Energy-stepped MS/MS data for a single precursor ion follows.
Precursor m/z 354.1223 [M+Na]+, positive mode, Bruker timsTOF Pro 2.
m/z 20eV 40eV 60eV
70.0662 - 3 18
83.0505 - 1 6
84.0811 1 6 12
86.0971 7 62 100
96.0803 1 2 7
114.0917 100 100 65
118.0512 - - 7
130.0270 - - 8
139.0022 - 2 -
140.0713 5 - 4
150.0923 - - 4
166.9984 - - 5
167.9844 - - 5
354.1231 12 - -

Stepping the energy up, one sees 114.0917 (C6H12NO+) lose its lead to 86.0971 (C5H12N+).
Assigned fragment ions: 114.0917 C6H12NO+; 86.0971 C5H12N+; 84.0811 C5H10N+; 70.0662 C4H8N+. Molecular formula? C17H18FN3O3. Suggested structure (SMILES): N(C(=O)CCN1CCCC1=O)c1noc(-c2ccccc2F)c1C. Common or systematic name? N-[5-(2-fluorophenyl)-4-methyl-1,2-oxazol-3-yl]-3-(2-oxopyrrolidin-1-yl)propanamide.
